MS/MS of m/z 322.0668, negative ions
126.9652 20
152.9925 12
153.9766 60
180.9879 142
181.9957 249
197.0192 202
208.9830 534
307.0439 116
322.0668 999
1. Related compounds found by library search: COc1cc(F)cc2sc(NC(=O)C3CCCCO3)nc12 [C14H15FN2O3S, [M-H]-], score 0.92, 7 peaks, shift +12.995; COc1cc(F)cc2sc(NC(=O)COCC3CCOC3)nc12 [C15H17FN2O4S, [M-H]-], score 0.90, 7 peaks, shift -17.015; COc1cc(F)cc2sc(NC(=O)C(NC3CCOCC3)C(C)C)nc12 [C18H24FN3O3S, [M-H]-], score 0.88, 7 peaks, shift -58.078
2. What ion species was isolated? [M-H]-
3. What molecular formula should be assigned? C14H14FN3O3S
4. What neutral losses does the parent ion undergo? CH3 (a methyl radical) to 307.0439
5. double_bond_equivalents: 9
6. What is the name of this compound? N-(6-fluoro-4-methoxy-1,3-benzothiazol-2-yl)-2-(2-oxopyrrolidin-1-yl)acetamide
7. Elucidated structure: COc1cc(F)cc2sc(NC(=O)CN3CCCC3=O)nc12
8. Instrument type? Bruker timsTOF Pro 2
9. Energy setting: stepped 20/40/60 eV
10. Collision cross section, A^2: 175.5
